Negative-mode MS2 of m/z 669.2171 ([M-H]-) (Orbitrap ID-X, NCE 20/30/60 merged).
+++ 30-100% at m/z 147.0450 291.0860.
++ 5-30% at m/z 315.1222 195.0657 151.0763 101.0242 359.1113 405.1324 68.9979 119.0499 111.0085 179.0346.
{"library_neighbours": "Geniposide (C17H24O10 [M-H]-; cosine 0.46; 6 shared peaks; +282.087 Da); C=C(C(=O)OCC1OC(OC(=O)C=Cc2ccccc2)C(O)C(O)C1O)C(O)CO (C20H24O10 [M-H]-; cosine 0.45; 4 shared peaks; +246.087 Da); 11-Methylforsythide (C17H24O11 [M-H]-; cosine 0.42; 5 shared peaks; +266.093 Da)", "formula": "C34H38O14", "smiles": "COC(=O)C1=COC(OC2OC(CO)C(O)C(O)C2O)C(=CCOC(=O)C=Cc2ccccc2)C1CC(=O)OCCc1ccc(O)cc1"}
